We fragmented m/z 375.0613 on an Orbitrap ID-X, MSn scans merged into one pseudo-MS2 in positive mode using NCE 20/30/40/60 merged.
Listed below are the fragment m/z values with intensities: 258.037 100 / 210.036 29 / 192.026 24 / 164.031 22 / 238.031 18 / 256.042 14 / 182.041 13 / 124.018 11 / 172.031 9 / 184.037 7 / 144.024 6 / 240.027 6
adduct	[M+H]+
candidate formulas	C15H13F3N2O4S (-2.1 ppm), C10H19N2O9PS (-2.3 ppm), C12H8FN10O2P (-3.5 ppm), C17H17ClF2O3S (-3.9 ppm), C10H16F6N2O2S2 (-4.6 ppm); 93 CHNOPSFCl formulas within 5 ppm
formula	C15H13F3N2O4S
fragments	240.027 C11H5F3NO2+; 192.026 C10H4F2NO+; 184.037 C9H5F3N+; 164.031 C9H4F2N+; 124.018 C9H2N+
groups	amide, sulfone, benzene ring, pyridine, trifluoromethyl
smiles	O=C(c1cc2cccc(C(F)(F)F)c2[nH]c1=O)N1CCS(=O)(=O)CC1
